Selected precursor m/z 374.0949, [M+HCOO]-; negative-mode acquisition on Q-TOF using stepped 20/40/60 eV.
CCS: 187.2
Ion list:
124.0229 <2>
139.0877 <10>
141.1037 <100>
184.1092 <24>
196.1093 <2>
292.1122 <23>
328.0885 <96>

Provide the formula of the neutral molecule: C14H20ClN3O2S. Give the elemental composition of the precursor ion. C15H21ClN3O4S-. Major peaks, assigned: 328.0885 C14H19ClN3O2S-, 292.1122 C14H18N3O2S-, 184.1092 C8H14N3O2-, 141.1037 C7H13N2O-, 139.0877 C7H11N2O-. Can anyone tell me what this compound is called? N-[2-(5-chlorothiophen-2-yl)ethyl]-3-acetamidopiperidine-1-carboxamide. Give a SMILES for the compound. CC(=O)NC1CCCN(C(=O)NCCc2ccc(Cl)s2)C1.
